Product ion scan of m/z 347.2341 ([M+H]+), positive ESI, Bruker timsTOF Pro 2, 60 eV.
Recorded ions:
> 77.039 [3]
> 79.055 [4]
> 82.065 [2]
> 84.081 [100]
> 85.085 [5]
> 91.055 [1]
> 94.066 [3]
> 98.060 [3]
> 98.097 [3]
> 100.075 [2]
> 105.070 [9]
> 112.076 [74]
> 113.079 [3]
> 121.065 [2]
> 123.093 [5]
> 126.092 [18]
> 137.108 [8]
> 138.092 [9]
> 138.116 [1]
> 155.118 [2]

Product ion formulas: 138.092 C8H12NO+, 137.108 C8H13N2+, 126.092 C7H12NO+, 123.093 C7H11N2+, 112.076 C6H10NO+, 105.070 C8H9+, 84.081 C5H10N+, 79.055 C6H7+. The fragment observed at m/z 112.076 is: C6H10NO+. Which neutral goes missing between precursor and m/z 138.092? C12H19NO2. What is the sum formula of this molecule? C20H30N2O3. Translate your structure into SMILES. c1(OCCNC(=O)C2CCCN(C(=O)C(C)C)C2)c(C)cccc1C.
